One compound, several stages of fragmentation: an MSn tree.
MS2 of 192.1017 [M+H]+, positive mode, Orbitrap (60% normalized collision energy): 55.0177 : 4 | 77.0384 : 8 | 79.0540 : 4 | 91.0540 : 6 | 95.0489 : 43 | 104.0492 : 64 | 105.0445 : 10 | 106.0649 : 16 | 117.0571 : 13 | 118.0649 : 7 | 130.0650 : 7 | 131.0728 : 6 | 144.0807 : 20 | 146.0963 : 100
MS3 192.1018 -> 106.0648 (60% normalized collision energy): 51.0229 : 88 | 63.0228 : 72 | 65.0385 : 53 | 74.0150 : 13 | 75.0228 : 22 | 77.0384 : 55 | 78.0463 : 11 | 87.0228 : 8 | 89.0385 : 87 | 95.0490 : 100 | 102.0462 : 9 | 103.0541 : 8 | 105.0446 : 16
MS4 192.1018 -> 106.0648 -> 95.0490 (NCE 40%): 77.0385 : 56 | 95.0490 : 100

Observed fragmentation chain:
C11H14NO2+ -(C4H6O2)-> C7H8N+
1. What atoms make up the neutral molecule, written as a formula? C11H13NO2
2. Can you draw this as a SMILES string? O=C(O)C1CCCN1c1ccccc1
